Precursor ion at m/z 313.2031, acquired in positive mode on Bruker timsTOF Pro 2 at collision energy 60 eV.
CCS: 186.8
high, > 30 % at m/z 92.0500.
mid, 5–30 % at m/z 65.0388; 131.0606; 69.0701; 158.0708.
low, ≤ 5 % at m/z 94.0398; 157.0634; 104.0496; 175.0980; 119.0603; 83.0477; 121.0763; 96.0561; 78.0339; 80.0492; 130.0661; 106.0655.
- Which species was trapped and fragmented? [M+H]+
- Neutral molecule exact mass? 312.1950
- Precursor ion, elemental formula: C18H25N4O+
- Which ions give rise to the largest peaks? 158.0708 C9H8N3+; 94.0398 C4H4N3+; 92.0500 C6H6N+; 69.0701 C5H9+; 65.0388 C5H5+
- What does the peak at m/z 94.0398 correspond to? C4H4N3+
- Which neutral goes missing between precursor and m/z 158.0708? C9H17NO
- What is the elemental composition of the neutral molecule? C18H24N4O
- Sum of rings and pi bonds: 9
- Groups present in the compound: amide; pyridine; pyrazole
- 2D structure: n1(Cc2ccccn2)cc(NC(=O)C2CCCC(C)(C)C2)cn1
- Identity: 3,3-dimethyl-N-{1-[(pyridin-2-yl)methyl]-1H-pyrazol-4-yl}cyclohexane-1-carboxamide
